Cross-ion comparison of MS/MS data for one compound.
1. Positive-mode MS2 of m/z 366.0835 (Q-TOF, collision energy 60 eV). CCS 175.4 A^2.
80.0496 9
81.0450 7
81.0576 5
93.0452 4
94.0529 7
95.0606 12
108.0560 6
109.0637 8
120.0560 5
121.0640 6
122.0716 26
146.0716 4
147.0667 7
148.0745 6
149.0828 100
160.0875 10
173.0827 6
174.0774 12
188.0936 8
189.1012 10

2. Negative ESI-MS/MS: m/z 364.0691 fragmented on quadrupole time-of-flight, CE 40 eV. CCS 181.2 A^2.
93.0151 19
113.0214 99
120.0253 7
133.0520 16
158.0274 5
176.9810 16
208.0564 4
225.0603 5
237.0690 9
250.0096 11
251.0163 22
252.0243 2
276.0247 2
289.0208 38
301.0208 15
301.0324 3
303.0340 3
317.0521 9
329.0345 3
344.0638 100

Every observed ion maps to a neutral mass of 365.0762 from 366.0835 as [M+H]+; 365.0764 from 364.0691 as [M-H]-.
Question: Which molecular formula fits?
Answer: C15H13F2N5O2S
Question: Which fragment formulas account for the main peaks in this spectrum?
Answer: from the [M+H]+ precursor, 174.0774 C8H8N5+, 173.0827 C9H9N4+, 95.0606 C5H7N2+, 93.0452 C5H5N2+, 81.0450 C4H5N2+
Question: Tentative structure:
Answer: Cc1ccc(-n2nc(C)cc2NS(=O)(=O)c2ccc(F)cc2F)nn1
